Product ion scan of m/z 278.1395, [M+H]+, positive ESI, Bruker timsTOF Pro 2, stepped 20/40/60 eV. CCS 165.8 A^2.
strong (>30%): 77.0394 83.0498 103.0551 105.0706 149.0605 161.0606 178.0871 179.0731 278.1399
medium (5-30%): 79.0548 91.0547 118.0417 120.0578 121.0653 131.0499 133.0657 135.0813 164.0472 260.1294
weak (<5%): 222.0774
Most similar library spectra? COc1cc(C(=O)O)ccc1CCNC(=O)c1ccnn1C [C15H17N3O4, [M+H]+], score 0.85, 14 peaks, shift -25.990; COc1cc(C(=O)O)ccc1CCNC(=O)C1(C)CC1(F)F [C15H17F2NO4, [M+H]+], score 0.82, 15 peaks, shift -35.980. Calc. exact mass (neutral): 277.1314. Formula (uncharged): C15H19NO4. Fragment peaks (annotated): 178.0871 C10H12NO2+; 161.0606 C10H9O2+; 149.0605 C9H9O2+; 105.0706 C8H9+; 103.0551 C8H7+; 83.0498 C5H7O+; 79.0548 C6H7+; 77.0394 C6H5+. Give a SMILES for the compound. c1(CCNC(=O)C2(C)CC2)ccc(C(=O)O)cc1OC.
